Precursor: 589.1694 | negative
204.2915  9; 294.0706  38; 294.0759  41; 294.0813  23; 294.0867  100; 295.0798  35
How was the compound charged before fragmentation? [2M-H]-
Best-fit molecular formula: C14H17NO4S
Instrument: Bruker timsTOF Pro 2
CE: 20 eV
Collision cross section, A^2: 237.4
